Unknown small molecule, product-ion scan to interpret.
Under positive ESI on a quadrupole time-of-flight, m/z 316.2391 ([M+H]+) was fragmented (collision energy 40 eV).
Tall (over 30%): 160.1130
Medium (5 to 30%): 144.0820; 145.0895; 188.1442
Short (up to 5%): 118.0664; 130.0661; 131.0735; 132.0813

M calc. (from [M+H]+): 316.2391 - 1.0073 = 315.2318 Da
Candidates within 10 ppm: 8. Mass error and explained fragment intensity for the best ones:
C16H30FN3O2 -1.2 ppm, 0%
C19H29N3O +2.4 ppm, 100%
C9H27F2N9O +3.7 ppm, 4%
C14H29F4N3 +6.5 ppm, 0%
C12H26FN9 +7.3 ppm, 28%
Selected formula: C19H29N3O (error +2.4 ppm, RDBE 7).
Formulas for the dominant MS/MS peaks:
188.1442 C13H18N+, loss of C6H12N2O
160.1130 C11H14N+, loss of C8H16N2O
145.0895 C10H11N+, loss of C9H19N2O
144.0820 C10H10N+, loss of C9H20N2O
132.0813 C9H10N+, loss of C10H20N2O
131.0735 C9H9N+, loss of C10H21N2O
Assigned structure CC(Nc1ccccc1CN1CCCC(C(N)=O)C1)C1CCC1; molecular formula C19H29N3O.
